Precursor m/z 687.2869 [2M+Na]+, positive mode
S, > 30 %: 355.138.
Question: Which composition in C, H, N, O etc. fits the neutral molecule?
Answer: C16H20N4O4
Question: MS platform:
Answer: Bruker timsTOF Pro 2
Question: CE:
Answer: 60 eV
Question: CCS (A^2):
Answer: 241.4
